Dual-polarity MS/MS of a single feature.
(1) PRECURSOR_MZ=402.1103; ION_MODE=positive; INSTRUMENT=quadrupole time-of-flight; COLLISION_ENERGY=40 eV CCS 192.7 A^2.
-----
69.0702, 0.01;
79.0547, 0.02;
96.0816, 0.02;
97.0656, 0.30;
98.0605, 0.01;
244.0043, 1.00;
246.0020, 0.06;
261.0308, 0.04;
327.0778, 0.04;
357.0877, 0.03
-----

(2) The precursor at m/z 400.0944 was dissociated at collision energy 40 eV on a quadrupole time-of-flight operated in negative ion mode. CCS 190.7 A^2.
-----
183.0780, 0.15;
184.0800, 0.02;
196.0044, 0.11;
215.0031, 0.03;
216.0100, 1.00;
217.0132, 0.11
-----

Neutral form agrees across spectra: 401.1030 from 402.1103 as [M+H]+, 401.1017 from 400.0944 as [M-H]-.
Which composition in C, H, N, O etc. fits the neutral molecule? C17H18F3N3O3S. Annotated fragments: from the [M+H]+ precursor, 327.0778 C15H14F3N2OS+, 261.0308 C10H8F3N2OS+, 244.0043 C10H5F3NOS+, 97.0656 C6H9O+. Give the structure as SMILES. Cc1c(C(=O)NCC2(C(N)=O)CCOCC2)sc2nc(C(F)(F)F)ccc12. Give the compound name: N-[(4-carbamoyloxan-4-yl)methyl]-3-methyl-6-(trifluoromethyl)thieno[2,3-b]pyridine-2-carboxamide.
